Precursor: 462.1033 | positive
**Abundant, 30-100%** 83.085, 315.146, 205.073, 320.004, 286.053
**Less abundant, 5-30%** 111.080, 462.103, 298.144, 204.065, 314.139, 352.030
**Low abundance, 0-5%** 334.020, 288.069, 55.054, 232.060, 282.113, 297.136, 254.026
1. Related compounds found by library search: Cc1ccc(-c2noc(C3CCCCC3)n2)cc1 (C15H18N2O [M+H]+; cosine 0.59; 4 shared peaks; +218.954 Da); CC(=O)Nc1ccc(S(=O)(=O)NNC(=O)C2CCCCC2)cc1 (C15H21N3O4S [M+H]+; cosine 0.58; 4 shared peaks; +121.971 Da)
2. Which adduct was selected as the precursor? [M+H]+
3. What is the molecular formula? C22H23NO6S2
4. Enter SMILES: COC(=O)c1c(C)oc2ccc(N(C(=O)C3CCCCC3)S(=O)(=O)c3cccs3)cc12
5. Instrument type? Orbitrap ID-X
6. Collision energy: NCE 20%
